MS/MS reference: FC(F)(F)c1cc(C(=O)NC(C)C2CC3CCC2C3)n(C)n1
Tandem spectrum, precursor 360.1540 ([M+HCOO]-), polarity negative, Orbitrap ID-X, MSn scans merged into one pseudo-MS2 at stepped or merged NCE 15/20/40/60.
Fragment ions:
-----
149.0331 Th / 1000 C5H4F3N2-
314.1485 Th / 604 C15H19F3N3O-
68.9956 Th / 518 CF3-
79.0300 Th / 437 C4H3N2-
64.0066 Th / 150
44.9977 Th / 103
54.0348 Th / 58 C3H4N-
129.0270 Th / 41 C5H3F2N2-
65.0144 Th / 35
-----
